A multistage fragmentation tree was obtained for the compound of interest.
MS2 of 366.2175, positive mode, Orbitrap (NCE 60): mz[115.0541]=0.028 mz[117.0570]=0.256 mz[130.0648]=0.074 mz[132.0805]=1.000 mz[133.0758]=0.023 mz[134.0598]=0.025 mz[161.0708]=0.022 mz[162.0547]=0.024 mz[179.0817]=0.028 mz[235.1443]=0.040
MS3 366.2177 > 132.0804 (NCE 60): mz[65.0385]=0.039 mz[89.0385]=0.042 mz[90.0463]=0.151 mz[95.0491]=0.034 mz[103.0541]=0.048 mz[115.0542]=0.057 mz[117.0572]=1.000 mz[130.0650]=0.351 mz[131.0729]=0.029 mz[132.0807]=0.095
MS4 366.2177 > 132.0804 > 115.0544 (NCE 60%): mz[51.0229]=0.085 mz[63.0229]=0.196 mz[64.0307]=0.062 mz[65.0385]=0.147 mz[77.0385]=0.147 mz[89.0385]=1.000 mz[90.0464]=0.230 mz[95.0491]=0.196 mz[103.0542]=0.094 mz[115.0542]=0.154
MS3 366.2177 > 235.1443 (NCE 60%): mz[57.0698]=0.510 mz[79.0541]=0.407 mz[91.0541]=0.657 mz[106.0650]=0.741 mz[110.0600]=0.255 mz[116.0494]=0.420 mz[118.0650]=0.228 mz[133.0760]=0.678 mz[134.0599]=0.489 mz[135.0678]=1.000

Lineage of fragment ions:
C22H28N3O2+ -(C13H18N2O2)-> C9H10N+ -(H3N)-> C9H7+
C22H28N3O2+ -(C9H9N)-> C13H19N2O2+
1. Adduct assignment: [M+H]+
2. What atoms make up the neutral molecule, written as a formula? C22H27N3O2
3. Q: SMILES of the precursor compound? CC(C)CN(C(=O)c1cc(C2CC2)[nH]c(=O)c1)C1CCCc2cccnc21
